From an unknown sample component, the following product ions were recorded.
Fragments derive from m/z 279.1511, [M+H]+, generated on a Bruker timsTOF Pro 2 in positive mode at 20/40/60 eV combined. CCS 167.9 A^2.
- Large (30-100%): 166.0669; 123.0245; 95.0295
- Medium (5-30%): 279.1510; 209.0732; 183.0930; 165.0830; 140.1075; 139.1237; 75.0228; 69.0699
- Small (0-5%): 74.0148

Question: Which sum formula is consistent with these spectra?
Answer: C15H19FN2O2
Question: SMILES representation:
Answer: c1cc(F)ccc1C(=O)NCCNC(=O)C(C)(C)C=C
